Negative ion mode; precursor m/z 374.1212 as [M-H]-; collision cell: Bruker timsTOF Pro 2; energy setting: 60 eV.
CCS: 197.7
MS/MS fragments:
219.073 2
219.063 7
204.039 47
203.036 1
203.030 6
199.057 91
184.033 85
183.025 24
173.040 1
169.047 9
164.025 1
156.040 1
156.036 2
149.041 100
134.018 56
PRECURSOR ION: C20H18F2NO4-
FORMULA: C20H19F2NO4
RDBE: 11
GROUPS: carboxylic acid; amide; methoxy; benzene ring; piperidine; aryl fluoride
SMILES: COc1ccc(-c2ccc(C(=O)N3CCCC(C(=O)O)C3)c(F)c2)c(F)c1
